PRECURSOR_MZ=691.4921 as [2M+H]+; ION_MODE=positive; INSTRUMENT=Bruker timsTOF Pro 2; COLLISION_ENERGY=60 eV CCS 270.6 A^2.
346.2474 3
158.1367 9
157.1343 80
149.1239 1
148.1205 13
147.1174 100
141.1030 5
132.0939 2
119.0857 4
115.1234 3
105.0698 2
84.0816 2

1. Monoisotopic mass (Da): 345.2416
2. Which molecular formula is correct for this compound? C20H31N3O2
3. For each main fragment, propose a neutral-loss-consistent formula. 157.1343 C8H17N2O+; 147.1174 C11H15+; 141.1030 C7H13N2O+
4. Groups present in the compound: amide; urea; benzene ring; pyrrolidine
5. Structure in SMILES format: CC(=O)N1CCC(CN(C)C(=O)NCc2ccc(C(C)(C)C)cc2)C1
